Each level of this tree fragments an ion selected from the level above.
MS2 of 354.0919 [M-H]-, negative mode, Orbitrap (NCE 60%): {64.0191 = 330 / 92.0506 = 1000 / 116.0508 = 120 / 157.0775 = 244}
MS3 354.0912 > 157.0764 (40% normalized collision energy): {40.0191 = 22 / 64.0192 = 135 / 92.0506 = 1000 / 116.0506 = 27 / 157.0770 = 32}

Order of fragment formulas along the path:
C18H16N3O3S- -(C8H7NO3S)-> C10H9N2-
Which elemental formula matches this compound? C18H17N3O3S
Write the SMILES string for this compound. Cc1ccc(S(=O)(=O)NC(=O)c2cc(C)n(-c3ccccc3)n2)cc1
